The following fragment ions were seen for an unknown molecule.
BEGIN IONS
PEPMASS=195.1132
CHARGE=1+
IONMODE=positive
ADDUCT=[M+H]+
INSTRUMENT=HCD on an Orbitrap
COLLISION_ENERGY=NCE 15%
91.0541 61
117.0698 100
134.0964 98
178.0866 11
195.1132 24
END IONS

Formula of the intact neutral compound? C10H14N2O2. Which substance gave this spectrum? Solriamfetol. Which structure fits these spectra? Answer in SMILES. NC(=O)OCC(N)Cc1ccccc1.
